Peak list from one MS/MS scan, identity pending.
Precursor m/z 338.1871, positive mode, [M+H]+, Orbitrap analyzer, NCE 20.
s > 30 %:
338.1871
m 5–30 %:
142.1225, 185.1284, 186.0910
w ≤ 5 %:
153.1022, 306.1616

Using [M+H]+, the arithmetic 338.1871 - 1.0073 gives 337.1798 Da for M.
At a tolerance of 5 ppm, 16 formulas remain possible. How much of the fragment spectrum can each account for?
C17H24FN3O3 -1.0 ppm, 100%
C20H23N3O2 +2.4 ppm, 91%
C10H21F2N9O2 +3.5 ppm, 91%
Preferred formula C17H24FN3O3 -- -1.0 ppm, RDBE 7, strongest fragment support.
Identify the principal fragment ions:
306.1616 C16H21FN3O2+, loss of methanol (CH4O)
185.1284 C9H17N2O2+, loss of C8H8FNO
142.1225 C8H16NO+, loss of C9H9FN2O2
Identified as COCCN1CCC(NC(=O)C(=O)Nc2ccc(C)cc2F)CC1 (molecular formula C17H24FN3O3).
